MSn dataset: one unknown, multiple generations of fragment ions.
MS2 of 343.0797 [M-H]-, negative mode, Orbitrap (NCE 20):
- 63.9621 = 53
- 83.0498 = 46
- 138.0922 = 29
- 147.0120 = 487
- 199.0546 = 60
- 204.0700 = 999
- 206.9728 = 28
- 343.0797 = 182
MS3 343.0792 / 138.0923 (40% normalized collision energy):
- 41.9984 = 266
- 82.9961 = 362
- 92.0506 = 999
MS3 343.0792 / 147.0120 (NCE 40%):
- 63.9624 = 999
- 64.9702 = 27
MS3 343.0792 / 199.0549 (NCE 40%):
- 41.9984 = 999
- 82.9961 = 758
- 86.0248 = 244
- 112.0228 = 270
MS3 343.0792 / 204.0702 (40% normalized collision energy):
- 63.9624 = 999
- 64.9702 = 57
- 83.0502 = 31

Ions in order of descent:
C14H19N2O4S2-, minus C6H7NO3S2 gives C8H12NO-
C14H19N2O4S2-, minus C9H12N2OS gives C5H7O3S-
C14H19N2O4S2-, minus C6H8O2S gives C8H11N2O2S-
C14H19N2O4S2-, minus C6H5NOS gives C8H14NO3S-
- Anyone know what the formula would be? C14H20N2O4S2
- What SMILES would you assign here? C(NC(=O)N1CCOC2(CCS(=O)(=O)CC2)C1)c1cccs1
